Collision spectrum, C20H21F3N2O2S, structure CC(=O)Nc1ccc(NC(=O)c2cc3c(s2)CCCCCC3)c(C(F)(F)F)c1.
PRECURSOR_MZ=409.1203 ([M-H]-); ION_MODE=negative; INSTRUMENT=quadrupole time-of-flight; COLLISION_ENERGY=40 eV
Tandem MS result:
|MZ|relative abundance|Annotation|
|---:|---:|---:|
|243.039|1.00|C10H6F3N2O2-|
|201.028|0.29|C8H4F3N2O-|
|165.075|0.21||
|409.121|0.09|C20H20F3N2O2S-|
CCS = 201.6
